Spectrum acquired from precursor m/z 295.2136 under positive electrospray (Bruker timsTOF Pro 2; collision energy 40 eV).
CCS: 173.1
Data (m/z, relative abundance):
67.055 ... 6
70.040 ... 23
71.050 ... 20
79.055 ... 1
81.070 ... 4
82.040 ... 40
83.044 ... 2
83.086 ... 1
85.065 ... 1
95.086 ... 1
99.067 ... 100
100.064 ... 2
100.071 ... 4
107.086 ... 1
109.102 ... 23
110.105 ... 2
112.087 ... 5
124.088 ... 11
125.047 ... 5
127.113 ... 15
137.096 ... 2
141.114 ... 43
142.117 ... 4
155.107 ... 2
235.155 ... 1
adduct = [M+H]+
candidate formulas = C8H26N10S (+0.2 ppm), C15H26N4O2 (+2.5 ppm), C13H31N2O3P (-3.1 ppm); 10 CHNOPSFCl formulas within 10 ppm
formula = C15H26N4O2
fragments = 141.114 C6H13N4+; 99.067 C3H7N4+; 82.040 C3H4N3+
smiles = CC(C)C1OCCCC1C(=O)NCc1nncn1C(C)C
